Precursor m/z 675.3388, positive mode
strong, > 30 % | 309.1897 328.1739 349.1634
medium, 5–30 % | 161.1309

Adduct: [2M+Na]+
Neutral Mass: 326.1743
Formula: C18H22N4O2
Smiles: Cc1ccccc1C(=O)NCC(=O)N1CCCC(c2ccn[nH]2)C1
Instrument: Bruker timsTOF Pro 2
Collision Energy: 40 eV
Ccs: 235.0
